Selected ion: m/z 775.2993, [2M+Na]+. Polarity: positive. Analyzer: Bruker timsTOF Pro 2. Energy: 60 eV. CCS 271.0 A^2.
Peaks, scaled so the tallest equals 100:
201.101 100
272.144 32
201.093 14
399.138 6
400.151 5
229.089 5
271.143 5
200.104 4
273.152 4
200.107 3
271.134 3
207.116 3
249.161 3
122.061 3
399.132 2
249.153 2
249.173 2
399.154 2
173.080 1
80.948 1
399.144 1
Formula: C20H25ClN2O3
Fragments: 200.107 C13H14NO+
Rdbe: 9
Smiles: COc1c(C)cnc(CN(C)C(=O)C(C)(C)Oc2ccc(Cl)cc2)c1C
Name: 2-(4-chlorophenoxy)-N-[(4-methoxy-3,5-dimethylpyridin-2-yl)methyl]-N,2-dimethylpropanamide
